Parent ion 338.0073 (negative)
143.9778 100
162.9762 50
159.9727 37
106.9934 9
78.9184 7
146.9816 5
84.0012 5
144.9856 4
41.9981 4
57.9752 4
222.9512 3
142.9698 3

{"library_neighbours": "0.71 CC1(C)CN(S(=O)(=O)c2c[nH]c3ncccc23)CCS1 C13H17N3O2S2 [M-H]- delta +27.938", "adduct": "[M-H]-", "neutral_mass": "339.0144", "formula": "C12H12ClF2NO4S", "diagnostic_ions": "41.9981 = cyanate", "groups": "amide; sulfonamide; benzene ring; aryl fluoride; aryl chloride", "smiles": "O=C(NS(=O)(=O)c1c(Cl)ccc(F)c1F)C1CCCCO1", "instrument": "Orbitrap ID-X", "collision_energy": "NCE 60%"}
